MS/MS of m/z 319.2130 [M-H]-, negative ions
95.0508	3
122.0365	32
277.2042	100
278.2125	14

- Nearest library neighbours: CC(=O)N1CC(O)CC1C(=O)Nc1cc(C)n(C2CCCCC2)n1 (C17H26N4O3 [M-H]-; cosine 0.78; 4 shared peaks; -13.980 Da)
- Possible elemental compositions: C12H29ClN8 (-0.3 ppm), C10H25FN10O (+1.9 ppm), C17H28N4O2 (-3.0 ppm), C20H32OS (+9.0 ppm); 14 CHNOPSFCl formulas within 10 ppm
- Deduce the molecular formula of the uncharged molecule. C17H28N4O2
- Structure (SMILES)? c1nn(CCC(C)C)c(C)c1NC(=O)C1CCCCN1C(C)=O
- Which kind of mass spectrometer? Bruker timsTOF Pro 2
- Energy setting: 40 eV
- Collision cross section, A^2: 187.2
